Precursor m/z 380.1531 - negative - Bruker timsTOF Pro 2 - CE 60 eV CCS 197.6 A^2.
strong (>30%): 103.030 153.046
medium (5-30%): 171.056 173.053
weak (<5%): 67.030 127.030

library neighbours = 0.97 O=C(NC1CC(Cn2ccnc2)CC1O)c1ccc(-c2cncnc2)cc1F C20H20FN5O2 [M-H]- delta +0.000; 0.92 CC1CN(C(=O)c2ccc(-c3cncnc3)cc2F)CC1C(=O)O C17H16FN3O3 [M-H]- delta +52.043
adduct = [M-H]-
formula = C20H20FN5O2
fragments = 173.053 C10H6FN2-; 171.056 C10H7N2O-; 153.046 C10H5N2-
name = rac-2-fluoro-N-[(1R,2R)-2-hydroxy-4-[(1H-pyrazol-1-yl)methyl]cyclopentyl]-4-(pyrimidin-5-yl)benzamide
smiles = O=C(NC1CC(Cn2cccn2)CC1O)c1ccc(-c2cncnc2)cc1F
